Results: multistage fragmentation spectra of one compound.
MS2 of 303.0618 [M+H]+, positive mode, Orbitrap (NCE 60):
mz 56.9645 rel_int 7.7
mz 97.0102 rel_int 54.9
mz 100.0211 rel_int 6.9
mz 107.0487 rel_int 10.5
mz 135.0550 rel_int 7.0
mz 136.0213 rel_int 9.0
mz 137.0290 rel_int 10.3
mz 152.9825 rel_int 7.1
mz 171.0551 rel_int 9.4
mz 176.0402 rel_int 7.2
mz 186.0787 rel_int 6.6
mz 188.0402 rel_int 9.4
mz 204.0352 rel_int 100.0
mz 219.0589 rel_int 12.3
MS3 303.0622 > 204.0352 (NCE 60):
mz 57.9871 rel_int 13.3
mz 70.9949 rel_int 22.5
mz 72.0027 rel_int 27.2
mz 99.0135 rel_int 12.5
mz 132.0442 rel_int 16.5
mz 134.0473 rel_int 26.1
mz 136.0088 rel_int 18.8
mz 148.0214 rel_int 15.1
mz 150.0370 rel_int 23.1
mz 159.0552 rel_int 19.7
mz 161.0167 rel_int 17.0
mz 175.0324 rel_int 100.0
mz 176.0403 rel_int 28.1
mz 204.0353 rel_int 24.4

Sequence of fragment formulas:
C15H15N2OS2+ -(C5H7S)-> C10H8N2OS+
{"formula": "C15H14N2OS2", "smiles": "COc1ccccc1Nc1nc(Cc2ccsc2)cs1"}
